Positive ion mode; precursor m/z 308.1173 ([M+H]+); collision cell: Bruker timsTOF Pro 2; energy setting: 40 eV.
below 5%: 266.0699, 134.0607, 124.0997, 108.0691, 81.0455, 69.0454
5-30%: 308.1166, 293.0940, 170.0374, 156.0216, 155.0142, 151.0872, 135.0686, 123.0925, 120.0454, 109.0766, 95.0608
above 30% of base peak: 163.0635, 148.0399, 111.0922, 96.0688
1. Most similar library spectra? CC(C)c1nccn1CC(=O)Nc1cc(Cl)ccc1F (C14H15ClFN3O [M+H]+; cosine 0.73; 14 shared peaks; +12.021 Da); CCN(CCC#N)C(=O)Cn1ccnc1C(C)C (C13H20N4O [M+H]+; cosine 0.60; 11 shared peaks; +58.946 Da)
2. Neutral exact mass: 307.1088
3. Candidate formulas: C11H11F2N9 (-1.7 ppm), C7H20Cl2FN7O (+3.2 ppm), C15H18ClN3O2 (+4.1 ppm), C10H18FN5O3S (-4.6 ppm); 40 CHNOPSFCl formulas within 10 ppm
4. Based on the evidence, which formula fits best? C15H18ClN3O2
5. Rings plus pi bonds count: 8
6. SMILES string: c1(NC(=O)Cn2ccnc2C(C)C)ccc(OC)c(Cl)c1
